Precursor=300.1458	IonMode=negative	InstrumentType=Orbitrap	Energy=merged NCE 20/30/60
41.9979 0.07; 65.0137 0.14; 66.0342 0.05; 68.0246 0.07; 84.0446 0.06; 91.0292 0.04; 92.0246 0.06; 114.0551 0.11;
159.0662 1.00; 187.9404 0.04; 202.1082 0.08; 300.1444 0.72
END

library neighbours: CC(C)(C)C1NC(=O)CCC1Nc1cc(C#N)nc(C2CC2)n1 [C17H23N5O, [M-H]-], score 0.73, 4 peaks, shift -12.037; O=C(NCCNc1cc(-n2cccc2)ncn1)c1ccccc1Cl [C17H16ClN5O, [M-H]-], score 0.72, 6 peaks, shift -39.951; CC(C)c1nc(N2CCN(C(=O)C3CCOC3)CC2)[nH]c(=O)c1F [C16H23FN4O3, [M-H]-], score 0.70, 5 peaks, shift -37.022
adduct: [M-H]-
neutral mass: 301.1539
formula: C15H19N5O2
groups: amide; pyrimidine
smiles: O=C(NCCNc1cc(-n2cccc2)ncn1)C1CCCO1
